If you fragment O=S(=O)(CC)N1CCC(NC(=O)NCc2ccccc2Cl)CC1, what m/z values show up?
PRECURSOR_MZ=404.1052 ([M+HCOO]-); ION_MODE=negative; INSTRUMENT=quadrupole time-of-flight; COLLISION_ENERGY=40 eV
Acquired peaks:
{"ions": [[63.963, 0.062], [93.001, 0.178], [161.039, 0.039], [163.054, 0.101], [163.058, 0.047], [163.061, 0.054], [191.085, 1.000]]}
Collision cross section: 194.3
